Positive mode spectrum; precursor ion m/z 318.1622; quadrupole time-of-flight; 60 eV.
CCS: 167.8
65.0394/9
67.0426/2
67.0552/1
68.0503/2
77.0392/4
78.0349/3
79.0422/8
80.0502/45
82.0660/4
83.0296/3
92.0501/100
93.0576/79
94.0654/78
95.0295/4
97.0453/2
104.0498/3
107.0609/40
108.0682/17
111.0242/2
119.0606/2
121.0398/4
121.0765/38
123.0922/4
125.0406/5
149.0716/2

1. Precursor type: [M+H]+
2. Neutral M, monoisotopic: 317.1540
3. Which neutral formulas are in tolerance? C12H23F4N3S (+0.1 ppm), C19H24ClNO (+0.9 ppm), C15H25FNO3P (-2.2 ppm), C17H20FN3O2 (+3.1 ppm), C13H26ClF2NO3 (-6.3 ppm); 32 CHNOPSFCl formulas within 10 ppm
4. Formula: C17H20FN3O2
5. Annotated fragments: 125.0406 C7H6FO+; 123.0922 C7H11N2+; 121.0765 C7H9N2+; 108.0682 C6H8N2+; 107.0609 C6H7N2+; 95.0295 C6H4F+; 94.0654 C6H8N+; 93.0576 C6H7N+
6. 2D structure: C(Oc1ccc(F)cc1)C(C)NC(=O)N(C)Cc1cccnc1
